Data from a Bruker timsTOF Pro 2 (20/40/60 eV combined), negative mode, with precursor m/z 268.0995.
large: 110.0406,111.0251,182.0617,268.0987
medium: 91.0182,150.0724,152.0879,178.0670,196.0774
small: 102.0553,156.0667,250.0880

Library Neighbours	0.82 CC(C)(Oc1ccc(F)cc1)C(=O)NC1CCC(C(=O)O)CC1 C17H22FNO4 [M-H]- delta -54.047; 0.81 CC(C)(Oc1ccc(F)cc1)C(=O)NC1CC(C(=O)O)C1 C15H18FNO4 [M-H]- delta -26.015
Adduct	[M-H]-
Candidate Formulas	C13H16FNO4 (+1.6 ppm), C8H17ClFN5O2 (+4.8 ppm), C7H17FN5O3P (+5.5 ppm); 19 CHNOPSFCl formulas within 10 ppm
Formula	C13H16FNO4
Fragments	196.0774 C10H11FNO2-; 182.0617 C9H9FNO2-; 152.0879 C9H11FN-; 150.0724 C9H9FN-; 111.0251 C6H4FO-
Smiles	CC(Oc1ccc(F)cc1)C(=O)NCCCC(=O)O
Name	4-[2-(4-fluorophenoxy)propanamido]butanoic acid
